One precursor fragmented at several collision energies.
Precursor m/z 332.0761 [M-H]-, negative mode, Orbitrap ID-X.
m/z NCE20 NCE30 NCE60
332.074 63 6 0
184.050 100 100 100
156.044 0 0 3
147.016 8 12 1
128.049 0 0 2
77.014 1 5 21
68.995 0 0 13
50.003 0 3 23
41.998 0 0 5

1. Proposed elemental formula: C15H10F3N5O
2. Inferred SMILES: O=C(Nc1ccc(-c2ccn[nH]2)cc1)c1nccc(C(F)(F)F)n1
